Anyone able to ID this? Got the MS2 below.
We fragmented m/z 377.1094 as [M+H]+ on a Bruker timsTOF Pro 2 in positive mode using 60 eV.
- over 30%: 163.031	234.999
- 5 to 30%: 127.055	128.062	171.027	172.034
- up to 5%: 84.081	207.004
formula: C19H21ClN2O2S
smiles: c1(-c2sc(C(=O)N3CCCC(C(=O)NC)C3)cc2C)cccc(Cl)c1
name: 1-[5-(3-chlorophenyl)-4-methylthiophene-2-carbonyl]-N-methylpiperidine-3-carboxamide
